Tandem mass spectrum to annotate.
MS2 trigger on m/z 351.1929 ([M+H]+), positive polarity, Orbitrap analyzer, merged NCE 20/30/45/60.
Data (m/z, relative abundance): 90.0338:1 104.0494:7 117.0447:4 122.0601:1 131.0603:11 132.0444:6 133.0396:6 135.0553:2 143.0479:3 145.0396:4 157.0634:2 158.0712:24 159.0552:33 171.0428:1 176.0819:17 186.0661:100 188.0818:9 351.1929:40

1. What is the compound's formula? C19H22N6O
2. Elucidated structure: Cn1cc(-c2ncccc2C(=O)N2CCC(c3ccnn3C)CC2)cn1
